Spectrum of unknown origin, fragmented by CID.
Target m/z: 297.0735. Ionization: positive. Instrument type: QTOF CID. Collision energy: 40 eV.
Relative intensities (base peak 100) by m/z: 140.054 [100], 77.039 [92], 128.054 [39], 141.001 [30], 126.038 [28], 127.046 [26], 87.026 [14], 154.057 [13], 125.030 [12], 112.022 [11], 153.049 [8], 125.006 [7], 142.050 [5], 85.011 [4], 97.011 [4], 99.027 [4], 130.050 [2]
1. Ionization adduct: [M+H]+
2. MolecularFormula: C13H16N2O2S2
3. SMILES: CCc1cnc(CCNS(=O)(=O)c2ccccc2)s1
